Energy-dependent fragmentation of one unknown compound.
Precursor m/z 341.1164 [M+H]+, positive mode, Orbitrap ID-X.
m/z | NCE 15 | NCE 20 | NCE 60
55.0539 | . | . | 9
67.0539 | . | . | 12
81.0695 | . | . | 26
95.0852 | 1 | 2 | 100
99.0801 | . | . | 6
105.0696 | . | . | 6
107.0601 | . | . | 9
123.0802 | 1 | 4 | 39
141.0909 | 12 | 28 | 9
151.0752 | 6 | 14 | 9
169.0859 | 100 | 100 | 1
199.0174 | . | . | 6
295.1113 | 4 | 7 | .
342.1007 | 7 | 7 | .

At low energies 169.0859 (C9H13O3+) dominates the spectrum; 95.0852 (C7H11+) does so at high energies.
Question: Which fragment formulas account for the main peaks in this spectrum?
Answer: 169.0859 C9H13O3+, 151.0752 C9H11O2+, 141.0909 C8H13O2+, 123.0802 C8H11O+, 95.0852 C7H11+, 81.0695 C6H9+, 67.0539 C5H7+
Question: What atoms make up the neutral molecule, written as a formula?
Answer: C15H20N2O5S
Question: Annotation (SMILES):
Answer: CC1(C)CC(CCC(=O)Nc2ccc(S(N)(=O)=O)cc2)C(=O)O1
